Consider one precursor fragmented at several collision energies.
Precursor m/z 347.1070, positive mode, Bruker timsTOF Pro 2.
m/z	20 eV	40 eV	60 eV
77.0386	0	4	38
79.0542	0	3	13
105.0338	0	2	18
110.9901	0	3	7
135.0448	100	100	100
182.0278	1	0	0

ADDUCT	[M+H]+
FORMULA	C17H18N2O4S
SMILES	CN(Cc1ccc2c(c1)OCO2)C(=O)CCNC(=O)c1cccs1
